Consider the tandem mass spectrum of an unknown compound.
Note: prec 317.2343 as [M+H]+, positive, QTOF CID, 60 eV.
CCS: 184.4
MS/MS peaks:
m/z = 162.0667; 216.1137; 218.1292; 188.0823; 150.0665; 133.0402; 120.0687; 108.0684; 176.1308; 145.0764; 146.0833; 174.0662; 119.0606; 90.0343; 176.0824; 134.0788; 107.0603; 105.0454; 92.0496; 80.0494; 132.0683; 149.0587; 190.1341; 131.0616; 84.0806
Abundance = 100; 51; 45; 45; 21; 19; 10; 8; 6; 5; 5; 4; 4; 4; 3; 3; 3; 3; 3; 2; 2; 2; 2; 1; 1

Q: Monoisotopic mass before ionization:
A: 316.2263
Q: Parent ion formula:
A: C18H29N4O+
Q: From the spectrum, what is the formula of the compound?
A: C18H28N4O
Q: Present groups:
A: aniline nitrogen, urea, pyridine, piperidine
Q: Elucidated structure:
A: CN(CC1CCC1)C(=O)NCc1ccnc(N2CCCCC2)c1
